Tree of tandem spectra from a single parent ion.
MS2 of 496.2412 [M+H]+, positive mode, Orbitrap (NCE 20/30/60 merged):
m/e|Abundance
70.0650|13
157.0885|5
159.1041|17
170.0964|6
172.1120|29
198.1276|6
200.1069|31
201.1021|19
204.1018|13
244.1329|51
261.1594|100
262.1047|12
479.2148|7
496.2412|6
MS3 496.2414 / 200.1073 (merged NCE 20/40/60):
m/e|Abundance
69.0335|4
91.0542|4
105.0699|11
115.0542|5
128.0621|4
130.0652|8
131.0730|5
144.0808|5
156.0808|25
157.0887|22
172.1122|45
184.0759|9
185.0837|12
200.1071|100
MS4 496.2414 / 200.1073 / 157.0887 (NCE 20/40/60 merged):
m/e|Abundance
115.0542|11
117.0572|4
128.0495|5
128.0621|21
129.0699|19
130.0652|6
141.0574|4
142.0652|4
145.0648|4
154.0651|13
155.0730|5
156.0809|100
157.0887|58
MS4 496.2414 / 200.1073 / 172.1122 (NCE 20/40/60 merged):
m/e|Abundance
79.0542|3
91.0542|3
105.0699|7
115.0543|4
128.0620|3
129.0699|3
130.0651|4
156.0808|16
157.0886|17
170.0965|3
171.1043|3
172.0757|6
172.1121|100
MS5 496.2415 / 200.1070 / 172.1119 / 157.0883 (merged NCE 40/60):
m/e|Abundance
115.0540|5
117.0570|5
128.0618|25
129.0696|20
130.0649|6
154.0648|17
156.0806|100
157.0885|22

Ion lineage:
C25H33F3N3O4+, minus C12H19F3N2O3 gives C13H14NO+, minus C2H3O gives C11H11N+
C25H33F3N3O4+, minus C12H19F3N2O3 gives C13H14NO+, minus CO gives C12H14N+, minus CH3 gives C11H11N+
- Give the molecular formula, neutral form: C25H32F3N3O4
- Superclass/class: Organoheterocyclic compounds > Indoles and derivatives > Indolecarboxylic acids and derivatives
- Structure, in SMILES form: CC(Cc1cc2c(c(C(N)=O)c1)N(CCCO)CC2)NCCOc1ccccc1OCC(F)(F)F
- Common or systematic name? Silodosin
